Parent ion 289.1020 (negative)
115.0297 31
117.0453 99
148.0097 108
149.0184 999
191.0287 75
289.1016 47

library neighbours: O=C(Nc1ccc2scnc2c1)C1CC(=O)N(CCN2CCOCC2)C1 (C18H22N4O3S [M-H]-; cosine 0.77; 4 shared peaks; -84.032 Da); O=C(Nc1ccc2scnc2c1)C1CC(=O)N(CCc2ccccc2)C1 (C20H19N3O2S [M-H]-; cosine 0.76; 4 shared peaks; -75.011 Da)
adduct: [M-H]-
candidate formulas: C7H20ClFN6OS (+0.3 ppm), C15H18N2O2S (+1.3 ppm), C10H21F3N2S2 (-1.9 ppm), C10H13F3N6O (-3.5 ppm), C20H15FO (-4.9 ppm); 38 CHNOPSFCl formulas within 10 ppm
formula: C15H18N2O2S
precursor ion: C15H17N2O2S-
rdbe: 8
smiles: O=C(CC1(O)CCCCC1)Nc1ccc2sncc2c1
instrument: Bruker timsTOF Pro 2
collision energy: stepped 20/40/60 eV
ccs: 191.8
